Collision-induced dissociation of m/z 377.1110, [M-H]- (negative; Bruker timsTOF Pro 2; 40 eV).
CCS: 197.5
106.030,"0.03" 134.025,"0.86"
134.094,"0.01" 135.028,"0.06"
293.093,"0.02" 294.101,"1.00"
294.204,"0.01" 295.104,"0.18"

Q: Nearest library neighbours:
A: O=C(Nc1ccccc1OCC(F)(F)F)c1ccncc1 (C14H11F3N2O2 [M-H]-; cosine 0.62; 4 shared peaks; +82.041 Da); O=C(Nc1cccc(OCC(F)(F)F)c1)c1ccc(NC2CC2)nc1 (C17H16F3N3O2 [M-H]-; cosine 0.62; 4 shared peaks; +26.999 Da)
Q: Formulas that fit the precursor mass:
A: C19H17F3N2O3 (-2.2 ppm), C13H28ClFN2O3S2 (-8.2 ppm), C13H19F5N2O5 (-8.3 ppm), C14H17F3N4O5 (+8.4 ppm); 142 CHNOPSFCl formulas within 10 ppm
Q: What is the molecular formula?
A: C19H17F3N2O3
Q: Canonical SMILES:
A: O=C(Nc1ccc(OCC(F)(F)F)cc1)c1cccc(N2CCCC2=O)c1
